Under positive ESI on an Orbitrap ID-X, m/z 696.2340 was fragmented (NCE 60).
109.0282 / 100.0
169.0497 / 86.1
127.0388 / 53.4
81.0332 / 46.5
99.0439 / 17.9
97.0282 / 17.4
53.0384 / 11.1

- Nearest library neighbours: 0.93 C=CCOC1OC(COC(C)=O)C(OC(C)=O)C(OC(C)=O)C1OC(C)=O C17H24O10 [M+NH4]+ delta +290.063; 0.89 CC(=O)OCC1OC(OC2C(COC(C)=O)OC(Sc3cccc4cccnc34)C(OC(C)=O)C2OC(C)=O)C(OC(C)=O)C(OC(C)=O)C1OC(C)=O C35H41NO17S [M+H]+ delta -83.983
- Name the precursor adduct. [M+NH4]+
- What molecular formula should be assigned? C28H38O19
- Formula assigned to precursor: C28H42NO19+
- NP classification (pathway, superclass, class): Carbohydrates; Saccharides
- Annotated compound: Sucrose octaacetate
- Inferred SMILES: CC(=O)OCC1OC(OC2(COC(C)=O)OC(COC(C)=O)C(OC(C)=O)C2OC(C)=O)C(OC(C)=O)C(OC(C)=O)C1OC(C)=O
